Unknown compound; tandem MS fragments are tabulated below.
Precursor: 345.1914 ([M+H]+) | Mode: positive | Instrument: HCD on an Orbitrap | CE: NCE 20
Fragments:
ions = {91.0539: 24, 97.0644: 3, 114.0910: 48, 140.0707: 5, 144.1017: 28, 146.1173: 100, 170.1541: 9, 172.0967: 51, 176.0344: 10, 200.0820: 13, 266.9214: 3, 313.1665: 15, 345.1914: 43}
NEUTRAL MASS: 344.1848
PRECURSOR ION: C18H25N4O3+
FORMULA: C18H24N4O3
RDBE: 9
GROUPS: methoxy; urea; benzene ring; pyrrolidine; pyrazole
SMILES: COCC1CC(OC)CN1C(=O)Nc1cnn(Cc2ccccc2)c1
